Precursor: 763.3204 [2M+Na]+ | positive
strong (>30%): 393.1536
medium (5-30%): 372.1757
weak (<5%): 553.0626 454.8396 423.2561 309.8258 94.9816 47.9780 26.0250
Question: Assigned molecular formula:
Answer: C19H22N4O4
Question: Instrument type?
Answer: Bruker timsTOF Pro 2
Question: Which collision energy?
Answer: 40 eV
Question: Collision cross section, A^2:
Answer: 256.1
